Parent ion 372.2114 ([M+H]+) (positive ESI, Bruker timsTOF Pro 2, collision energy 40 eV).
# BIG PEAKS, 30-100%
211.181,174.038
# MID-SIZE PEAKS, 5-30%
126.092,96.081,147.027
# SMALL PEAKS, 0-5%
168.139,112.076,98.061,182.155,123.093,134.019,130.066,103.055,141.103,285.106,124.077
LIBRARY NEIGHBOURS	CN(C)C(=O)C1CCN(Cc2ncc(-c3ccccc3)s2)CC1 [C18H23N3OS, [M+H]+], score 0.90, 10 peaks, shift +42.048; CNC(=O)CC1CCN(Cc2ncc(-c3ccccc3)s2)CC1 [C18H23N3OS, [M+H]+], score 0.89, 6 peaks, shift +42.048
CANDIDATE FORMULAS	C11H30FN9S2 (-2.3 ppm), C15H28F3N3O4 (+2.5 ppm), C21H29N3OS (+2.7 ppm), C16H34ClNO6 (-9.0 ppm); 48 CHNOPSFCl formulas within 10 ppm
FORMULA	C21H29N3OS
FRAGMENTS	211.181 C12H23N2O+; 174.038 C10H8NS+; 168.139 C10H18NO+; 126.092 C7H12NO+; 112.076 C6H10NO+; 96.081 C6H10N+
GROUPS	amide; tertiary amine; benzene ring; piperidine; thiazole
SMILES	n1cc(-c2ccccc2)sc1CN1CCC(C(=O)NC(C)C(C)C)CC1
